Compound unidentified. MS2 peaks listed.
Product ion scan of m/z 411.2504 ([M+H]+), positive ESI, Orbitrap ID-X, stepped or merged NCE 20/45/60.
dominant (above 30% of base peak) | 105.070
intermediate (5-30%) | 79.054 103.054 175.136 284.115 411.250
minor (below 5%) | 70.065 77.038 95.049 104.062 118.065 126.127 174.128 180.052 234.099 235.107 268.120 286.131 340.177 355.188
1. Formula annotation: C22H30N6O2
2. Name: Vesatolimod
3. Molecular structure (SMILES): CCCCOc1nc(N)c2c(n1)N(Cc1cccc(CN3CCCC3)c1)CC(=O)N2
